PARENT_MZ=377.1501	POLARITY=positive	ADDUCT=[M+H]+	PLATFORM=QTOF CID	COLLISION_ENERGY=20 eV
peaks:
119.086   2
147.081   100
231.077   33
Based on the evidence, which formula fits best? C22H20N2O4. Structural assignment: Cc1cccc2c1OCCC2NC(=O)c1ccc(NC(=O)c2ccco2)cc1.
